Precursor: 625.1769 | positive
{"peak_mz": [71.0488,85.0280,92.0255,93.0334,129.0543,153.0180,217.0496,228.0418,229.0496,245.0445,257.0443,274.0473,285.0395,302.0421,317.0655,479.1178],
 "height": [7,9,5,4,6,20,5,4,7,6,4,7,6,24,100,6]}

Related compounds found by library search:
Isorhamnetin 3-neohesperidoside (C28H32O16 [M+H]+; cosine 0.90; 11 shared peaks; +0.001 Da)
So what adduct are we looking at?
[M+H]+
Which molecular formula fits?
C28H32O16
Which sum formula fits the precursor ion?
C28H33O16+
Class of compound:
Phenylpropanoids and polyketides > Flavonoids > Flavonoid glycosides
Structural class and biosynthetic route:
Shikimates and Phenylpropanoids; Flavonoids; Flavonols
Give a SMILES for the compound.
COc1cc(-c2oc3cc(O)cc(O)c3c(=O)c2OC2OC(COC3OC(C)C(O)C(O)C3O)C(O)C(O)C2O)ccc1O
What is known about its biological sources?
Calendula officinalis, Ginkgo biloba, Artemisia capillaris, among others
MS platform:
Orbitrap ID-X, MSn scans merged into one pseudo-MS2
Energy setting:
stepped or merged NCE 15/20/40/60
